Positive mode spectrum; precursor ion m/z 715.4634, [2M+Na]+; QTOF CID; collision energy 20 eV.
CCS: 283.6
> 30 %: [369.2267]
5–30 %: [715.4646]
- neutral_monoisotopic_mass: 346.2369
- Best-fit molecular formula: C19H30N4O2
- Assign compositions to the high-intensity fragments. 369.2267 C19H30N4NaO2+
- Ring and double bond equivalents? 7
